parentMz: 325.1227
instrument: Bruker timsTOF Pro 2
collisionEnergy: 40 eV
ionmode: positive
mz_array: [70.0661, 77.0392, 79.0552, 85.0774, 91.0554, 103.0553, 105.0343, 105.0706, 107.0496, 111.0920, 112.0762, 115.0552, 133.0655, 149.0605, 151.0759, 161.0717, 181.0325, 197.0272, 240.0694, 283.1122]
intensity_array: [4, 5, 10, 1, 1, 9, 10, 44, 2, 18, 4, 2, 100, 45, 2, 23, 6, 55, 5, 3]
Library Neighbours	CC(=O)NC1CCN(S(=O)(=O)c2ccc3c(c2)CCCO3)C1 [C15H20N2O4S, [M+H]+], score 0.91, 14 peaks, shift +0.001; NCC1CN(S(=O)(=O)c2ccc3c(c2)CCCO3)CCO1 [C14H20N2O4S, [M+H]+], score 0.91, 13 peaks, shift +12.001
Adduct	[M+H]+
Formula	C15H20N2O4S
Smiles	O=C1CC(C)N(S(=O)(=O)c2ccc3c(c2)CCCO3)CCN1
